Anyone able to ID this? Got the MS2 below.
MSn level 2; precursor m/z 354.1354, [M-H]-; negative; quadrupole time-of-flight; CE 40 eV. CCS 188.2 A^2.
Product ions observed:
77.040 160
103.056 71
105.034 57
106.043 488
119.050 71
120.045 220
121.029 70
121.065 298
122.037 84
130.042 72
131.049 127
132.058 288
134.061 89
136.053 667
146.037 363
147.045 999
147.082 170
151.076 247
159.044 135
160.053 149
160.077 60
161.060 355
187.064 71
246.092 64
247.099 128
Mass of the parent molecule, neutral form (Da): 355.1420
Peak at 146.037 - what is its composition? C9H6O2-
Neutral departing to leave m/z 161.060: C10H11NO3
Top-ranked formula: C20H21NO5
Degree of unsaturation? 11
Which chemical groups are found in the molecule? carboxylic acid, amide, methoxy, benzene ring
Connectivity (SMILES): c1(OC)cc(CC2CN(C(=O)c3cccc(C(=O)O)c3)C2)cc(OC)c1
Identified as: 3-{3-[(3,5-dimethoxyphenyl)methyl]azetidine-1-carbonyl}benzoic acid
